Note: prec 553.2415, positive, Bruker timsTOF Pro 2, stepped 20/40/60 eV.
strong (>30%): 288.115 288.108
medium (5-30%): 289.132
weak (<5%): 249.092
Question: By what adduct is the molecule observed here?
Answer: [2M+Na]+
Question: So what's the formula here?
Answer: C13H19N3OS
Question: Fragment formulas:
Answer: 288.115 C13H19N3NaOS+
